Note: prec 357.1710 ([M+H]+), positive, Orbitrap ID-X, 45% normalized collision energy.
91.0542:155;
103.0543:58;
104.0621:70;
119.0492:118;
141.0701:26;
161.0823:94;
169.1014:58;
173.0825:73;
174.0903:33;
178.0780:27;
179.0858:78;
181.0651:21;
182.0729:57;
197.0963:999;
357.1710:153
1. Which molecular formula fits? C22H20N4O
2. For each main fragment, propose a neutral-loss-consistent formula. 197.0963 C14H13O+, 179.0858 C14H11+, 173.0825 C9H9N4+, 169.1014 C13H13+, 161.0823 C8H9N4+, 119.0492 C8H7O+, 104.0621 C8H8+, 91.0542 C7H7+
3. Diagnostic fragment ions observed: 91.0542 = benzyl/tropylium
4. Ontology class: Benzene and substituted derivatives / Diphenylethers
5. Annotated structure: Nc1ccc2ncnc(NCCc3ccc(Oc4ccccc4)cc3)c2c1
